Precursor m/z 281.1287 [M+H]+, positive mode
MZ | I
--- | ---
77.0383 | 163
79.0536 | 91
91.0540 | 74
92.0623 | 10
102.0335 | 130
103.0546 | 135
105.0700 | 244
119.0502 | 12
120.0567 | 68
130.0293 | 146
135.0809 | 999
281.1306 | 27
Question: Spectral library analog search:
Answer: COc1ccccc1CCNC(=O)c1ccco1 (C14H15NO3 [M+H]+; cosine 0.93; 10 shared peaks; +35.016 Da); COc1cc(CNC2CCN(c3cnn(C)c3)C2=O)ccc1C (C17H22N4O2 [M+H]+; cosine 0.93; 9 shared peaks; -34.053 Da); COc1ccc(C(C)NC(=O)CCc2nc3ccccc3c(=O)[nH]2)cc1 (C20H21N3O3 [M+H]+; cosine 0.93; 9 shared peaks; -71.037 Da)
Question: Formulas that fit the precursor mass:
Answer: C17H16N2O2 (+0.9 ppm), C10H16N8S (-1.6 ppm), C7H14F2N8O2 (+2.3 ppm), C11H22Cl2N4 (-2.6 ppm), C10H13FN8O (+6.4 ppm); 25 CHNOPSFCl formulas within 10 ppm
Question: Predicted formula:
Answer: C17H16N2O2
Question: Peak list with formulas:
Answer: 135.0809 C9H11O+; 130.0293 C8H4NO+; 105.0700 C8H9+; 103.0546 C8H7+; 102.0335 C7H4N+; 91.0540 C7H7+; 79.0536 C6H7+; 77.0383 C6H5+
Question: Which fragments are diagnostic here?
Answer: 91.0540 = benzyl/tropylium, 77.0383 = phenyl
Question: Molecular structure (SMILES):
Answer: COc1ccc(CCNC(=O)c2ccc(C#N)cc2)cc1
Question: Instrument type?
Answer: Bruker timsTOF Pro 2
Question: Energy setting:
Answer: 20/40/60 eV combined
Question: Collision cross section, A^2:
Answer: 168.6
